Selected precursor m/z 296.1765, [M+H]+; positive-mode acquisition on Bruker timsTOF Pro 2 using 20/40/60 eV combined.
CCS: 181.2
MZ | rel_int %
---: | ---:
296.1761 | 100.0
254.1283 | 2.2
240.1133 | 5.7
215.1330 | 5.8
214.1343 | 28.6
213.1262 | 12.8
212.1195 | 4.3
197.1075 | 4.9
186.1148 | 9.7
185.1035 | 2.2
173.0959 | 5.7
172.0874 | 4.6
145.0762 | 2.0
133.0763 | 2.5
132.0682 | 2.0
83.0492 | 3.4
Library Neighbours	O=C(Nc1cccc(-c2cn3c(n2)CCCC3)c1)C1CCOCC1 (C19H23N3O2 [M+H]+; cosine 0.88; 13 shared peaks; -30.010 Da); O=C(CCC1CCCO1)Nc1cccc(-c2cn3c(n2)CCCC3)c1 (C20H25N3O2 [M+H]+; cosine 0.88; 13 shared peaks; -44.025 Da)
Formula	C18H21N3O
Smiles	CC1CC1C(=O)Nc1cccc(-c2cn3c(n2)CCCC3)c1
